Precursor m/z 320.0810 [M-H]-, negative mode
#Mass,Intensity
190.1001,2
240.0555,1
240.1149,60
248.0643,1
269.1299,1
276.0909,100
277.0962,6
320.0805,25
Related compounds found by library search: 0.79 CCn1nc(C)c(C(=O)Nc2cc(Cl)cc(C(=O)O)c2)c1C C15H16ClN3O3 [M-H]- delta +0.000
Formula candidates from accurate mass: C15H16ClN3O3 (+0.8 ppm), C8H18F2N3O6P (-5.8 ppm), C8H21ClFN5OS2 (+7.1 ppm), C11H22Cl2FNO4 (-8.5 ppm), C18H12FN3O2 (-9.6 ppm); 67 CHNOPSFCl formulas within 10 ppm
Predicted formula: C15H16ClN3O3
Any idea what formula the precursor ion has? C15H15ClN3O3-
Peak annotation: 276.0909 C14H15ClN3O-; 240.1149 C14H14N3O-
In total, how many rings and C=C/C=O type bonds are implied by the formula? 9
Structural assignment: c1(C)nn(CC)c(C)c1C(=O)Nc1ccc(Cl)c(C(=O)O)c1
Molecule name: 2-chloro-5-(1-ethyl-3,5-dimethyl-1H-pyrazole-4-amido)benzoic acid
Instrument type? Bruker timsTOF Pro 2
Collision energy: 20 eV
Collision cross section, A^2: 174.3
